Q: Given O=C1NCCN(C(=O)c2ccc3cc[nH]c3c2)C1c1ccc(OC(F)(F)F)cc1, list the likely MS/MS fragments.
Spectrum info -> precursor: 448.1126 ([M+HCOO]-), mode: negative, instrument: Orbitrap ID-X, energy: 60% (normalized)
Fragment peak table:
| m/z | rel. int. | ion |
|---|---|---|
| 41.9981 | 47 | CNO- |
| 84.9901 | 100 | CF3O- |
| 115.0422 | 24 | C8H5N- |
| 116.0500 | 17 | C8H6N- |
| 141.0452 | 9 | C9H5N2- |
| 171.0557 | 13 | C10H7N2O- |
| 331.0695 | 8 | C17H10F3N2O2- |
| 333.0852 | 11 | C17H12F3N2O2- |
